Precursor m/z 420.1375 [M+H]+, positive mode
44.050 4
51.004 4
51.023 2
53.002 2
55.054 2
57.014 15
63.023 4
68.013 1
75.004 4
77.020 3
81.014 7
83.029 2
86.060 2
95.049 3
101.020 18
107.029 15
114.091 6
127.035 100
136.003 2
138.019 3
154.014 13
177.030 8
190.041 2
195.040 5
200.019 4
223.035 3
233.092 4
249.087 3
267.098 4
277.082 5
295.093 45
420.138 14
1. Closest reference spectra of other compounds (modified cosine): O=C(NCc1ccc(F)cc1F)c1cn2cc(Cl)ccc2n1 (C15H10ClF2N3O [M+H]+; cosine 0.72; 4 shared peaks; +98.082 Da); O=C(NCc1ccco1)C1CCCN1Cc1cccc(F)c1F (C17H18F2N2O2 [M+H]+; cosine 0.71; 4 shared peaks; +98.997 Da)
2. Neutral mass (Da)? 419.1293
3. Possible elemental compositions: C20H19F2N3O5 (+2.3 ppm), C20H22FN3O4S (-3.1 ppm), C13H28ClFN5O3PS (-5.0 ppm); 94 CHNOPSFCl formulas within 5 ppm
4. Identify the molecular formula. C20H19F2N3O5
5. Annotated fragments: 177.030 C8H5N2O3+, 127.035 C7H5F2+, 107.029 C7H4F+
6. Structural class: Pyridinecarboxylic acids and derivatives
7. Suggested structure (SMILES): CC1CCOC2Cn3cc(C(=O)NCc4ccc(F)cc4F)c(=O)c(O)c3C(=O)N12
8. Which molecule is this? Dolutegravir
9. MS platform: Orbitrap ID-X, MSn scans merged into one pseudo-MS2
10. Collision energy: NCE 20/40/45/60 merged
